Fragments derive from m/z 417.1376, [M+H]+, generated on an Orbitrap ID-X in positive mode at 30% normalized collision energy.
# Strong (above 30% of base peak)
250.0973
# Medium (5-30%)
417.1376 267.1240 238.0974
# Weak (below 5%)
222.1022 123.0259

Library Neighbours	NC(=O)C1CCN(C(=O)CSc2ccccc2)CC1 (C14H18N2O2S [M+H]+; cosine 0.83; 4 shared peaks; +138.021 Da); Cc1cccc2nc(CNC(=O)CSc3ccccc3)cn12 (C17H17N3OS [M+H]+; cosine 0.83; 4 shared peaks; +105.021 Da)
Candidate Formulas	C23H20N4O2S (-0.9 ppm), C16H25F4N2O2PS (-1.7 ppm), C14H25F5O6S (+2.7 ppm); 104 CHNOPSFCl formulas within 5 ppm
Formula	C23H20N4O2S
Fragments	267.1240 C15H15N4O+; 250.0973 C15H12N3O+; 238.0974 C14H12N3O+
Groups	amide, thioether, benzene ring, pyrazole, pyrimidine
Smiles	O=C(CSc1ccccc1)N1CCc2nc3cc(-c4ccccc4)[nH]n3c(=O)c2C1
